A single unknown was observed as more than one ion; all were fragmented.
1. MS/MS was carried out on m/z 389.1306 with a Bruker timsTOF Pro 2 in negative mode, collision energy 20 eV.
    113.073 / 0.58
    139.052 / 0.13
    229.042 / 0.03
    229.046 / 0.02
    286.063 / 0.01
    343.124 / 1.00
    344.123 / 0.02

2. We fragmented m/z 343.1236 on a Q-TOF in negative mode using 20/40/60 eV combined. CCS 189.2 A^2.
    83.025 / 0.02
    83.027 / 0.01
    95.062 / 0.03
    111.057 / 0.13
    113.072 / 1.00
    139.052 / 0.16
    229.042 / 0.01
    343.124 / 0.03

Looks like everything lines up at 344.1324 from 389.1306 as [M+HCOO]-; 344.1309 from 343.1236 as [M-H]- neutral.
What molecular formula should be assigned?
C17H20N4O2S
Label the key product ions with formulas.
from the [M+HCOO]- precursor, 343.124 C17H19N4O2S-, 139.052 C6H7N2O2-, 113.073 C5H9N2O-
Annotation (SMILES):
C1(NC(=O)CNC(=O)NCc2sc(-c3ccccc3)nc2C)CC1
